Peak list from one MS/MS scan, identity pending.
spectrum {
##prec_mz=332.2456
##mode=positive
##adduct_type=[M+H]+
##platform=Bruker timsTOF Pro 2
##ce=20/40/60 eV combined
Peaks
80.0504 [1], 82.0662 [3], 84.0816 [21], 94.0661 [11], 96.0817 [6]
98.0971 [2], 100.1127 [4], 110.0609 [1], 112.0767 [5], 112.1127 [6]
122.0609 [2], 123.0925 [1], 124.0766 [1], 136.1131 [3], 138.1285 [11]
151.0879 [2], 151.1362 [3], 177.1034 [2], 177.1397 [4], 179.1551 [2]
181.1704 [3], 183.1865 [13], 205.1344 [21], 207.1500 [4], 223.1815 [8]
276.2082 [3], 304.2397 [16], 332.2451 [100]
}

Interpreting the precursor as [M+H]+ gives M = 332.2456 - 1.0073, i.e. 331.2383 Da.
Considering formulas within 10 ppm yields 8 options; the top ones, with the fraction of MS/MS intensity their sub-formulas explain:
C15H30FN5O2 -0.1 ppm, 57%
C16H34N3O2P -1.6 ppm, 64%
C18H29N5O +3.4 ppm, 91%
C15H33N5OS -6.8 ppm, 57%
Taking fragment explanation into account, C18H29N5O ranks highest (+3.4 ppm; RDBE 7).
Product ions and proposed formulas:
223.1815 C13H23N2O+, loss of C5H7N3
183.1865 C11H23N2+, loss of C7H7N3O
138.1285 C9H16N+, loss of C9H14N4O
112.1127 C7H14N+, loss of C11H16N4O
96.0817 C6H10N+, loss of C12H20N4O
94.0661 C6H8N+, loss of C12H22N4O
84.0816 C5H10N+, loss of C13H20N4O; tetrahydropyridinium (piperidine type)
Rough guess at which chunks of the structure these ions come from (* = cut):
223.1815 *CC(=O)N1CCCC(N2CCCCCC2)C1
183.1865 *N1CCCC(N2CCCCCC2)C1
112.1127 *C(*)N1CCCCCC1
96.0817 *N1CCCCCC1
Match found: C18H29N5O / C1(N2CCCCCC2)CCCN(C(=O)Cn2cc(C3CC3)nn2)C1
